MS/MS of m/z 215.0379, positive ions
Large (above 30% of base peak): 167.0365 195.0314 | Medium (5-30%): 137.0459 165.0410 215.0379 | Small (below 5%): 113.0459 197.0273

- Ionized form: [M+H]+
- Monoisotopic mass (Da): 214.0302
- What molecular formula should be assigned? C7H4F2N4O2
- Proposed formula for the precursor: C7H5F2N4O2+
- What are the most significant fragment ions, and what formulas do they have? 195.0314 C7H4FN4O2+, 167.0365 C6H4FN4O+, 165.0410 C6H5N4O2+, 137.0459 C5H5N4O+
- Candidate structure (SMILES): n1cnc2ncc(C(=O)O)c(C(F)F)n12
- MS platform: Orbitrap ID-X
- Collision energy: NCE 30
